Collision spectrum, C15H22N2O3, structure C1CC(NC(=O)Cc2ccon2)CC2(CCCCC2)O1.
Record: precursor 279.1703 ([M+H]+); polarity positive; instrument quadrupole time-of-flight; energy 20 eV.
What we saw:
mass <- c(67.055, 71.049, 79.055, 93.070, 107.086, 109.101, 110.024, 127.051, 135.118, 153.066, 153.128, 165.067, 183.077, 261.159, 279.170)
y <- c(3, 6, 5, 8, 8, 12, 10, 53, 53, 24, 100, 4, 6, 6, 50)
annotation <- c("C5H7+", "C4H7O+", "C6H7+", "C7H9+", "C8H11+", "C8H13+", "C5H4NO2+", "C5H7N2O2+", "C10H15+", "C7H9N2O2+", "C10H17O+", "C8H9N2O2+", "C8H11N2O3+", "C15H21N2O2+", "C15H23N2O3+")
